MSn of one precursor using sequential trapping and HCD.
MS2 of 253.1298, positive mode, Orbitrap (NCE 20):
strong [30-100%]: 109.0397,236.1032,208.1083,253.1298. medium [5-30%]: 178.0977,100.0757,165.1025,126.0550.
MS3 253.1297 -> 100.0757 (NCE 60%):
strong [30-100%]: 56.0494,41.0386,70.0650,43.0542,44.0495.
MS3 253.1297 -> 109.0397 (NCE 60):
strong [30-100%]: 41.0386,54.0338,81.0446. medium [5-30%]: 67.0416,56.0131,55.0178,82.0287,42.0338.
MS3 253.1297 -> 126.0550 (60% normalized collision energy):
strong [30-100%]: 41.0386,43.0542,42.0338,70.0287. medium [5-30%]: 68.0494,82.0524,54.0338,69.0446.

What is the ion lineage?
C11H17N4O3+ -(C6H7N3O2)-> C5H10NO+
C11H17N4O3+ -(C6H12N2O2)-> C5H5N2O+
C11H17N4O3+ -(C5H9N3O)-> C6H8NO2+
adduct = [M+H]+
formula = C11H16N4O3
smiles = CC1CN(C(N)=O)CC(c2nc(C3CC3)no2)O1
